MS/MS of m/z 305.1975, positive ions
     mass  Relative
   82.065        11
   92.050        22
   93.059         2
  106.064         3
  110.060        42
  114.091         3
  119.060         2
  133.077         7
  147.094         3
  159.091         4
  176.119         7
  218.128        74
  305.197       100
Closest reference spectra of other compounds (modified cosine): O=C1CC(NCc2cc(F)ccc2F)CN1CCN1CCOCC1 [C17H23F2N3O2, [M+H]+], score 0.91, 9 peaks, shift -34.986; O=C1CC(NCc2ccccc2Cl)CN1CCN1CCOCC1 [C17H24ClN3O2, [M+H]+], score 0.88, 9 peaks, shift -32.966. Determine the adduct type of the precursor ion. [M+H]+. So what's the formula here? C16H24N4O2. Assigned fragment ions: 218.128 C12H16N3O+, 133.077 C8H9N2+, 110.060 C6H8NO+, 92.050 C6H6N+, 82.065 C5H8N+. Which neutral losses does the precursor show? C4H9NO (morpholine) to 218.128. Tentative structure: O=C1CC(NCc2cccnc2)CN1CCN1CCOCC1. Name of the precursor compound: 1-[2-(morpholin-4-yl)ethyl]-4-{[(pyridin-3-yl)methyl]amino}pyrrolidin-2-one. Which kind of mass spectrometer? Bruker timsTOF Pro 2. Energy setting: stepped 20/40/60 eV. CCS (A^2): 166.0.
